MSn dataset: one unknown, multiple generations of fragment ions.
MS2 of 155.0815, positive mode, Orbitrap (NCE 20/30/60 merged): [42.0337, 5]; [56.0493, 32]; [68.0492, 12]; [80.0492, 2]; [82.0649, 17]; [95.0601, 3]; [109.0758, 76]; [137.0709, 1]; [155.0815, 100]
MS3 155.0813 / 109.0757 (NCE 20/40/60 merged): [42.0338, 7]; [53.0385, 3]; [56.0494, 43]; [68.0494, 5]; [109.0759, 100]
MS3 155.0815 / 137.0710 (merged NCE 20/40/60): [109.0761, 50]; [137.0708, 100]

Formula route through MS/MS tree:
C7H11N2O2+, minus CH2O2 gives C6H9N2+
C7H11N2O2+, minus H2O gives C7H9N2O+
Which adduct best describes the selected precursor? [M+H]+
Give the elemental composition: C7H10N2O2
2D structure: Cc1c(CC(=O)O)cnn1C
Proper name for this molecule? 2-(1,5-dimethyl-1H-pyrazol-4-yl)acetic acid
